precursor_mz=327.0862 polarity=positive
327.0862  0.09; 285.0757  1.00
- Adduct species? [M+H]+
- Monoisotopic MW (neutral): 326.0790
- Candidate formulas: C18H14O6 (-0.4 ppm), C10H16ClFN4O5 (-1.2 ppm), C13H17F3O4S (-3.2 ppm), C13H14F4O5 (+3.6 ppm), C13H23ClO3S2 (+3.7 ppm); 45 CHNOPSFCl formulas within 5 ppm
- Provide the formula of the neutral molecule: C18H14O6
- Any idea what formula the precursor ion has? C18H15O6+
- Chemotaxonomic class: Flavonoids
- Structure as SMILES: c1c(-c2ccccc2)oc2c(OC)c(OC(C)=O)cc(O)c2c1=O
- Instrument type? Orbitrap ID-X
- Energy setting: NCE 20%
